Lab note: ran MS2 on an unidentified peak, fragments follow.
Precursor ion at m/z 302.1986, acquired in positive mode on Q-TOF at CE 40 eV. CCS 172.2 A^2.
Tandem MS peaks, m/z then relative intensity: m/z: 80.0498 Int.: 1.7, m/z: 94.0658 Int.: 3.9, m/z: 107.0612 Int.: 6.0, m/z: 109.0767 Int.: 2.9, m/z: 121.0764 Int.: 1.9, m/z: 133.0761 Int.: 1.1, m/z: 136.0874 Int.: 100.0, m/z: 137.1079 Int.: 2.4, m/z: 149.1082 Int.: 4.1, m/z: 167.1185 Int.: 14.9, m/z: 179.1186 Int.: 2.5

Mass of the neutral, [M+H]+ basis: 302.1986 - 1.0073 = 301.1913 Da
We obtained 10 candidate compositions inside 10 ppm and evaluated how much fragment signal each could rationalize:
C13H24FN5O2 -0.3 ppm, 99%
C14H28N3O2P -2.0 ppm, 99%
C15H28ClN3O -2.5 ppm, 18%
C16H23N5O +3.5 ppm, 100%
C13H27N5OS -7.7 ppm, 99%
Rather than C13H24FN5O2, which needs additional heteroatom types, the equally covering C16H23N5O is selected (+3.5 ppm, RDBE 8).
Given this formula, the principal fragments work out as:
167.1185 C9H15N2O+, loss of C7H9N3
149.1082 C9H13N2+, loss of C7H11N3O
136.0874 C7H10N3+, loss of C9H14N2O
107.0612 C6H7N2+, loss of C10H17N3O
94.0658 C6H8N+, loss of C10H16N4O
The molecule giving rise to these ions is Cc1cnc(NCC2CCOC2c2cnn(CC)c2)nc1C (C16H23N5O).
